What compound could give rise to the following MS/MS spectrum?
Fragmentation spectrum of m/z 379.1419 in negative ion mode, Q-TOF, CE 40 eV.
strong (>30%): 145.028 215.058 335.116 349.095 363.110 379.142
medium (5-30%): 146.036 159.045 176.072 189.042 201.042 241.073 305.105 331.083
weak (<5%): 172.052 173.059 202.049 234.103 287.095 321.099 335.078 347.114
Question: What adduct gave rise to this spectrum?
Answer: [M-H]-
Question: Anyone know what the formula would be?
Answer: C20H20N4O4
Question: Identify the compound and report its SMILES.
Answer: COc1ccc(C2CCCN2C(=O)c2cc3c(=O)[nH]cnc3cn2)cc1OC
